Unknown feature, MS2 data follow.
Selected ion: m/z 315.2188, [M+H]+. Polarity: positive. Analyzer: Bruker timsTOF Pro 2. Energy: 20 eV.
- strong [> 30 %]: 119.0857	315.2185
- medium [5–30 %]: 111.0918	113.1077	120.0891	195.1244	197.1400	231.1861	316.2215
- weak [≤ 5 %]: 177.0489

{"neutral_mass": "314.2107", "precursor_ion": "C18H27N4O+", "fragments": "195.1244 C9H15N4O+, 119.0857 C9H11+, 113.1077 C6H13N2+", "formula": "C18H26N4O", "rdbe": "8", "groups": "tertiary amine, benzene ring", "name": "1-[(2,4-dimethylphenyl)methyl]-4-[(5-methyl-1,2,4-oxadiazol-3-yl)methyl]-1,4-diazepane", "smiles": "Cc1ccc(CN2CCCN(Cc3noc(C)n3)CC2)c(C)c1"}
